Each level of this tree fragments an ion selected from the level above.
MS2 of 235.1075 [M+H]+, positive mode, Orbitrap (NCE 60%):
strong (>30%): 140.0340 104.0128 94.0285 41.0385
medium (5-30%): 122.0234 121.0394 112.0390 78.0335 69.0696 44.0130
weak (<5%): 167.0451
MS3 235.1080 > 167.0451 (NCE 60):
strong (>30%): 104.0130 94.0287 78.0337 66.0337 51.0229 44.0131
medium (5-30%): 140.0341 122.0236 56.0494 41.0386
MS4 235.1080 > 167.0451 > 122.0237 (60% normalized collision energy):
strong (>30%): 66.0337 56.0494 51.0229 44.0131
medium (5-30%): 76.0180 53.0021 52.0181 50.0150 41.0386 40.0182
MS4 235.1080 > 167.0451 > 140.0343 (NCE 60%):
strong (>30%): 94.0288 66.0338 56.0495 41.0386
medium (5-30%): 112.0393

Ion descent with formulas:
C12H15N2O3+ -(C5H8)-> C7H7N2O3+ -(CH3NO)-> C6H4NO2+
C12H15N2O3+ -(C5H8)-> C7H7N2O3+ -(CHN)-> C6H6NO3+
1. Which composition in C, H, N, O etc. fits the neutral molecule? C12H14N2O3
2. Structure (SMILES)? CC1(NC(=O)c2cccc(C(=O)O)n2)CCC1
